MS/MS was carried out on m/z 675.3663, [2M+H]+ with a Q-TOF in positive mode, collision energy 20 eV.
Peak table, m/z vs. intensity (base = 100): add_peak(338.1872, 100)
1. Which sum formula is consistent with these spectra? C20H23N3O2
2. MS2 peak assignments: 338.1872 C20H24N3O2+
